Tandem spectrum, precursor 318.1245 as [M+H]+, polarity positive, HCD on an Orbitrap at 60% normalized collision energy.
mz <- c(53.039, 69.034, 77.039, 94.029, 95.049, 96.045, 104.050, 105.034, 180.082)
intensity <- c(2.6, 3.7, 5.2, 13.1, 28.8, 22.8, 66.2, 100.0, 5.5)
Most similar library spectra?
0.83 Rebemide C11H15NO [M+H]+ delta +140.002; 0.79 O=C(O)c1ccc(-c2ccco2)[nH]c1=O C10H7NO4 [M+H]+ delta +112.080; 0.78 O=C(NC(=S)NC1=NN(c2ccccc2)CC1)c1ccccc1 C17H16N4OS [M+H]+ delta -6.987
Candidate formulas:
C14H18F3N3S (-0.4 ppm), C8H18ClF2N7O2 (-2.0 ppm), C19H15N3O2 (+2.5 ppm), C18H20ClNO2 (-3.3 ppm); 27 CHNOPSFCl formulas within 5 ppm
What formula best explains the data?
C19H15N3O2
Major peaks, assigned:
105.034 C7H5O+; 104.050 C7H6N+; 96.045 C5H6NO+; 94.029 C5H4NO+; 77.039 C6H5+; 69.034 C4H5O+
Any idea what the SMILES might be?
O=C(NN=C(N=Cc1ccco1)c1ccccc1)c1ccccc1
